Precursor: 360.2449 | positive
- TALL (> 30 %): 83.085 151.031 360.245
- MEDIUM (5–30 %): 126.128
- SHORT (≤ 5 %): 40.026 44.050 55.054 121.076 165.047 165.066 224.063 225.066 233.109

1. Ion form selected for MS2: [M+H]+
2. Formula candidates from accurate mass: C13H32ClF2N7 (+0.1 ppm), C21H30FN3O (+0.9 ppm), C23H34ClN (-1.0 ppm); 11 CHNOPSFCl formulas within 5 ppm
3. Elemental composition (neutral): C23H34ClN
4. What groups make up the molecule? tertiary amine, benzene ring, aryl chloride
5. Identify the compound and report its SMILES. CCN(CC=Cc1ccc(C2CCCCC2)c(Cl)c1)C1CCCCC1
6. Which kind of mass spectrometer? Orbitrap ID-X
7. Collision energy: 20% (normalized)
